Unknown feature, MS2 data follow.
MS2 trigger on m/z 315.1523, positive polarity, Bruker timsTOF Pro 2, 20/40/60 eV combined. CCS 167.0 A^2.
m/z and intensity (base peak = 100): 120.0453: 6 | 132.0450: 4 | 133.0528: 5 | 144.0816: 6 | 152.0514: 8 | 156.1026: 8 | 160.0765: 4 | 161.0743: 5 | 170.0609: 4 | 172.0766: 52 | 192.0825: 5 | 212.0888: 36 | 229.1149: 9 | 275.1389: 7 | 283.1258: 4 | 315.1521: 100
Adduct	[M+H]+
Formula	C15H20F2N2O3
Smiles	COCCC(=O)NC1CCN(c2ccccc2OC(F)F)C1
